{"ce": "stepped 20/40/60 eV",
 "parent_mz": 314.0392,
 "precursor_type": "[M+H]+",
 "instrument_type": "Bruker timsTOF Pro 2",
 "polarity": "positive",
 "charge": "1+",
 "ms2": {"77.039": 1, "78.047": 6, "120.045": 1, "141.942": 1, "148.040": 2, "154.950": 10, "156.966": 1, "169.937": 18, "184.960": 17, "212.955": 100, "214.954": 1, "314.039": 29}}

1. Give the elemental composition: C13H16BrNO3
2. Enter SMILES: CCOC1CN(C(=O)c2cc(OC)ccc2Br)C1
3. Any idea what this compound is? 1-(2-bromo-5-methoxybenzoyl)-3-ethoxyazetidine
